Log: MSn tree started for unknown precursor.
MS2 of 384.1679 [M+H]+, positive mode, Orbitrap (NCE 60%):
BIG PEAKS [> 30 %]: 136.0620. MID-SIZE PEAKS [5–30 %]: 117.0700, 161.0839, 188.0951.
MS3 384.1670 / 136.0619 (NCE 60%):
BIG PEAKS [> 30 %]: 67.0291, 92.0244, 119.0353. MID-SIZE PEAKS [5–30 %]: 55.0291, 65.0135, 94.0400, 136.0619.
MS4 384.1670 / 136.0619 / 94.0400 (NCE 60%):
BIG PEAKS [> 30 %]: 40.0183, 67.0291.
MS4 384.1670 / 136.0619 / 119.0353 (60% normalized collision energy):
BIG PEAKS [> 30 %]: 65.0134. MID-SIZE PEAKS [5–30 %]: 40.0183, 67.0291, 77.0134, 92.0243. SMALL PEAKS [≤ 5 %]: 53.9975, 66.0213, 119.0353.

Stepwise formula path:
C19H22N5O4+, minus C14H16O4 gives C5H6N5+, minus CH2N2 gives C4H4N3+
C19H22N5O4+, minus C14H16O4 gives C5H6N5+, minus H3N gives C5H3N4+
Formula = C19H21N5O4
Class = Nucleosides, nucleotides, and analogues > Purine nucleosides
Smiles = OCC1OC(n2cnc3c(NC4CCc5ccccc54)ncnc32)C(O)C1O
